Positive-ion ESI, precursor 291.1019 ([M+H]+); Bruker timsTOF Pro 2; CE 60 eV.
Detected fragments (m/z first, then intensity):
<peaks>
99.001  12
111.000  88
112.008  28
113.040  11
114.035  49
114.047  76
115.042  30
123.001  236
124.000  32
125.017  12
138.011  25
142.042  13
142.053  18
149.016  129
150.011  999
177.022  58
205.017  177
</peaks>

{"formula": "C14H15ClN4O", "smiles": "NC1CCN(C(=O)c2cc(-c3ccc(Cl)cc3)n[nH]2)C1"}
